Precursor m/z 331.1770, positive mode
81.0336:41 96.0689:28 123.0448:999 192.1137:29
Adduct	[M+H]+
Formula	C17H22N4O3
Smiles	Cc1cc(C(=O)NC2CCC(=O)N(C)C2c2ccnn2C)c(C)o1
Instrument	Bruker timsTOF Pro 2
Collision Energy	40 eV
Ccs	183.5
